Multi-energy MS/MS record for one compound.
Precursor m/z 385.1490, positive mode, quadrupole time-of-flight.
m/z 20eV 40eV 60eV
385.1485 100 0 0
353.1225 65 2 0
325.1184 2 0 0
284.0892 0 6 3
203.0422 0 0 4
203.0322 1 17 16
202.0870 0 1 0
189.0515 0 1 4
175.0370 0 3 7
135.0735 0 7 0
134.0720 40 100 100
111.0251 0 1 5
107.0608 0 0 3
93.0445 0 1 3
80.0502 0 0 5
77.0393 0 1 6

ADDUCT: [M+H]+
FRAGMENTS: 353.1225 C16H16F3N4O2+, 203.0322 C9H6F3O2+
FORMULA: C17H19F3N4O3
SMILES: COCc1nc2n(n1)CC(NC(=O)c1cccc(OCC(F)(F)F)c1)CC2
NAME: N-[2-(methoxymethyl)-5H,6H,7H,8H-[1,2,4]triazolo[1,5-a]pyridin-6-yl]-3-(2,2,2-trifluoroethoxy)benzamide
